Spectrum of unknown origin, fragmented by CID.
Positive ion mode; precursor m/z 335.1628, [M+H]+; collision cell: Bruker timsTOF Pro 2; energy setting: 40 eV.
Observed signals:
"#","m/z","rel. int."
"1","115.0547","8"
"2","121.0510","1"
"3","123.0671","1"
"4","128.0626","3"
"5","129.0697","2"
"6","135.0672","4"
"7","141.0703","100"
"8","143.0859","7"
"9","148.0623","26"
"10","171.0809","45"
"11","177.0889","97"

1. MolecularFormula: C18H18N6O
2. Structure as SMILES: COc1ccc2ccccc2c1CNc1nc(N)c2cnn(C)c2n1
3. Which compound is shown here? N6-[(2-methoxynaphthalen-1-yl)methyl]-1-methyl-1H-pyrazolo[3,4-d]pyrimidine-4,6-diamine
